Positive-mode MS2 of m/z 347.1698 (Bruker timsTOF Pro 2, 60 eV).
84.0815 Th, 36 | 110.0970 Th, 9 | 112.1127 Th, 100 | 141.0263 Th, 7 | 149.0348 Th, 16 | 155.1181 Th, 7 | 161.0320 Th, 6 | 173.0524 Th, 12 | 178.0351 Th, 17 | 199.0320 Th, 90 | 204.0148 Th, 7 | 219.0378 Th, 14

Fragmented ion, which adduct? [M+H]+
Give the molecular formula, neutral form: C15H21F3N4O2
Informative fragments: 84.0815 = tetrahydropyridinium (piperidine type)
Identify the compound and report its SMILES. CCN1CCC(NC(=O)Nc2cnc(C(F)(F)F)cc2OC)CC1
What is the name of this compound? 3-(1-ethylpiperidin-4-yl)-1-[4-methoxy-6-(trifluoromethyl)pyridin-3-yl]urea
